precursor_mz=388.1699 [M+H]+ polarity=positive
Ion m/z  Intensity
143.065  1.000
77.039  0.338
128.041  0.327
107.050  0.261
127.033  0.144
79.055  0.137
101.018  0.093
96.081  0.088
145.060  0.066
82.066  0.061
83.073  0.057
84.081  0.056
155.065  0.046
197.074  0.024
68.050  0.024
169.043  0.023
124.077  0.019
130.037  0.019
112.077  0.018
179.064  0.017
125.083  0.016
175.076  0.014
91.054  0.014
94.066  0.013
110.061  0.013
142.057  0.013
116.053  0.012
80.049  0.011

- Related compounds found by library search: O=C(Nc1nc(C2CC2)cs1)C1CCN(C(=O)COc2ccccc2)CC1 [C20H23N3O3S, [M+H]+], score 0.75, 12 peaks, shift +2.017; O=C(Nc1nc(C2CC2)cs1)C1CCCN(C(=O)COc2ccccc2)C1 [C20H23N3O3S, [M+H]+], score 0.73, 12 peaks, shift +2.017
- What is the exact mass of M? 387.1617
- Formulas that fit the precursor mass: C20H23ClFN5 (+0.1 ppm), C20H25N3O3S (+2.5 ppm), C11H25N5O10 (+6.4 ppm), C16H27ClN5O2P (+9.1 ppm); 95 CHNOPSFCl formulas within 10 ppm
- Predicted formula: C20H25N3O3S
- Top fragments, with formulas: 143.065 C6H11N2S+; 128.041 C5H8N2S+; 127.033 C5H7N2S+; 107.050 C7H7O+; 77.039 C6H5+
- Can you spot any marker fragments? 84.081 = tetrahydropyridinium (piperidine type), 77.039 = phenyl
- Top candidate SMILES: CC(C)c1csc(NC(=O)C2CCN(C(=O)COc3ccccc3)CC2)n1
- Which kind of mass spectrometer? Bruker timsTOF Pro 2
- CE: 60 eV
- Collision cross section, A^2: 184.2
